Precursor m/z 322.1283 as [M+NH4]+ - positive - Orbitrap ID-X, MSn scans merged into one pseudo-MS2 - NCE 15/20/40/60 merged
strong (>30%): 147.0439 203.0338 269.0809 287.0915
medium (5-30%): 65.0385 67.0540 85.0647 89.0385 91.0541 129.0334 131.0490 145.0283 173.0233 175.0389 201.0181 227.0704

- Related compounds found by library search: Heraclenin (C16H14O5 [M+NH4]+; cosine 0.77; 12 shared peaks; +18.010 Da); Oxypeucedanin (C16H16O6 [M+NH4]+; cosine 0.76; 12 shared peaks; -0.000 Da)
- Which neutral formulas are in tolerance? C16H16O6 (-0.7 ppm), C10H17N4O5P (+2.7 ppm), C9H22ClN2O5P (-3.3 ppm); 29 CHNOPSFCl formulas within 5 ppm
- What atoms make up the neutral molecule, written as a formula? C16H16O6
- Any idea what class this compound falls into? Furanocoumarins
- Putative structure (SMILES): CC(C)(O)C(O)COc1c2occc2cc2ccc(=O)oc12
- What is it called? Heraclenol
